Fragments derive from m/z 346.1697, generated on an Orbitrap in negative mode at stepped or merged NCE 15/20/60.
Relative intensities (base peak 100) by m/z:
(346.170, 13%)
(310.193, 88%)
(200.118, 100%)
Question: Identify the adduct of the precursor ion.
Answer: [M+Cl]-
Question: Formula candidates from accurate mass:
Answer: C19H25N3O (+1.7 ppm), C9H23F2N9O (+3.0 ppm), C11H29N5O3S (+3.8 ppm), C9H26FN9S (-4.2 ppm); 8 CHNOPSFCl formulas within 5 ppm
Question: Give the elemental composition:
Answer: C19H25N3O
Question: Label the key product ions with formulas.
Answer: 310.193 C19H24N3O-
Question: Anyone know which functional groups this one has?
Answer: amide; benzene ring; piperidine; imidazole
Question: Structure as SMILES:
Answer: c1cccc2nc(C3CCCN(C(=O)C4CCCCC4)C3)[nH]c12
